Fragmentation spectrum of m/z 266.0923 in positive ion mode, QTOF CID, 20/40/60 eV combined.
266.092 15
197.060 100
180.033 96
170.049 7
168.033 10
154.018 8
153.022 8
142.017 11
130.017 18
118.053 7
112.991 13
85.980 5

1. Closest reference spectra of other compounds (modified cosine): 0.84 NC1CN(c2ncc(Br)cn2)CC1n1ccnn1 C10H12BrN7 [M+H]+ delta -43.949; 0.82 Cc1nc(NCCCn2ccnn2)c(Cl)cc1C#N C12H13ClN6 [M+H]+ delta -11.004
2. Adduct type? [M+H]+
3. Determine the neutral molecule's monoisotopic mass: 265.0843
4. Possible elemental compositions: C10H12ClN7 (+2.8 ppm), C8H8FN9O (+5.4 ppm), C9H16ClN3O4 (+7.9 ppm), C8H16N3O5P (+8.5 ppm); 24 CHNOPSFCl formulas within 10 ppm
5. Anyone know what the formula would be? C10H12ClN7
6. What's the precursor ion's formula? C10H13ClN7+
7. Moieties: primary amine; pyrrolidine; pyrimidine; aryl chloride
8. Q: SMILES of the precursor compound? C1(N)CN(c2ncc(Cl)cn2)CC1n1ccnn1
9. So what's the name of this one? (3R,4S)-1-(5-chloropyrimidin-2-yl)-4-(1H-1,2,3-triazol-1-yl)pyrrolidin-3-amine
